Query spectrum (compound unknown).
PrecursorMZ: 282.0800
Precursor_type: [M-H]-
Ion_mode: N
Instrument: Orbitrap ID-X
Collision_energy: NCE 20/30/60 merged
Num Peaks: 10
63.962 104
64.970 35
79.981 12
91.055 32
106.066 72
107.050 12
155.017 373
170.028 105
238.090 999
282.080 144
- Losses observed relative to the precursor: CO2 (carbon dioxide) to 238.090
- Which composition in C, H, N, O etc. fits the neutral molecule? C13H17NO4S
- Annotated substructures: carboxylic acid; sulfonamide; benzene ring; piperidine
- Please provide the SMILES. Cc1ccc(S(=O)(=O)N2CCCC(C(=O)O)C2)cc1
